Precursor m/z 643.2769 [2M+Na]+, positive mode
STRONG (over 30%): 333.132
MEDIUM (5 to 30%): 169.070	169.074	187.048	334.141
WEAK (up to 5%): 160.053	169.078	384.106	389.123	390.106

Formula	C17H18N4O2
Precursor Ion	C34H36N8NaO4+
Fragments	333.132 C17H18N4NaO2+; 187.048 C8H8N2NaO2+; 169.074 C9H10N2Na+
Groups	methoxy; nitrile; urea; benzene ring; pyridine
Smiles	COc1ccc(C)nc1NC(=O)N(C)Cc1ccc(C#N)cc1
Instrument	Bruker timsTOF Pro 2
Collision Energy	60 eV
Ccs	231.1
